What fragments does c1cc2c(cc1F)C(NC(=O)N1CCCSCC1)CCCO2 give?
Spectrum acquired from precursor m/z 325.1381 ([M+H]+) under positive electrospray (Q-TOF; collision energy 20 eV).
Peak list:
# m/e	intensity	Annotation
325.1390	8	C16H22FN2O2S+
165.0717	91	C10H10FO+
163.0715	4
161.0750	66	C6H13N2OS+
146.0452	2
144.0484	43
137.0768	2	C9H10F+
118.0690	100	C5H12NS+
109.0450	3	C7H6F+
CCS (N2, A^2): 173.1
